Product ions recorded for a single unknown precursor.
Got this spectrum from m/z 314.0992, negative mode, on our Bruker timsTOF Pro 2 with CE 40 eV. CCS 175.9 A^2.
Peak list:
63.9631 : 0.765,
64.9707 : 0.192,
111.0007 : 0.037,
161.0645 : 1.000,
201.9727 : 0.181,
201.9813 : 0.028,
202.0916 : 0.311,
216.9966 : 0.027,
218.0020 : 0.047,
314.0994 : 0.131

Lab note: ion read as [M-H]-, so M = 314.0992 + 1.0073 = 315.1065 Da.
A 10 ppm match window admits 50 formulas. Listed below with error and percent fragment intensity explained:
C11H23FNO4PS -1.5 ppm, 89%
C15H22ClNO2S +1.6 ppm, 97%
C14H22NO3PS +2.1 ppm, 96%
C13H18FN3O3S +3.8 ppm, 96%
C16H17N3O2S +7.4 ppm, 90%
Both C15H22ClNO2S and C14H22NO3PS annotate the same product ions, yet the formula is C15H22ClNO2S (+1.6 ppm, RDBE 5).
Can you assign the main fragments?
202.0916 C9H16NO2S-, loss of C6H5Cl
201.9727 C7H5ClNO2S-, loss of C8H16
161.0645 C7H13O2S-, loss of C8H8ClN
64.9707 HO2S-, loss of C15H20ClN
63.9631 O2S-, loss of C15H21ClN
Output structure CC(NS(=O)(=O)CC1CCCCC1)c1ccc(Cl)cc1, formula C15H22ClNO2S.
